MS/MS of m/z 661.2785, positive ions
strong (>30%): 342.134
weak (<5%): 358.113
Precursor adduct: [2M+Na]+. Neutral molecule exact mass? 319.1445. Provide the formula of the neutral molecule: C15H18FN5O2. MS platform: Bruker timsTOF Pro 2. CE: 20 eV. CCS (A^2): 263.7.
